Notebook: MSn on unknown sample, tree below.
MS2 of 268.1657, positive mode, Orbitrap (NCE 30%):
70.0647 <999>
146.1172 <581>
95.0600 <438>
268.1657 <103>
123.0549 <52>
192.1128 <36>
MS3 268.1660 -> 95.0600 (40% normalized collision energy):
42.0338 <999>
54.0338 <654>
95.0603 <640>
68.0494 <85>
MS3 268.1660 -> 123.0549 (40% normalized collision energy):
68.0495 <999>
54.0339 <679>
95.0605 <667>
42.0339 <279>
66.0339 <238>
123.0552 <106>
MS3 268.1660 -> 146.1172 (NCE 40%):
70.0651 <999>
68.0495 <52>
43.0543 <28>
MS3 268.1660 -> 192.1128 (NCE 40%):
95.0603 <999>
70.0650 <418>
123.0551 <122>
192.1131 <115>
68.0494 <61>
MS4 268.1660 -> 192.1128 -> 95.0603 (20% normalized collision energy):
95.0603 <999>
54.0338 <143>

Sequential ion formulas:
C13H22N3O3+ -(C8H15NO3)-> C5H7N2+
C13H22N3O3+ -(C7H15NO2)-> C6H7N2O+
C13H22N3O3+ -(C6H6N2O)-> C7H16NO2+
C13H22N3O3+ -(C3H8O2)-> C10H14N3O+ -(C5H7NO)-> C5H7N2+
Adduct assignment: [M+H]+
Determine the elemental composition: C13H21N3O3
Report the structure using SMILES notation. COCCOC1CCN(C(=O)Cc2cnn(C)c2)C1
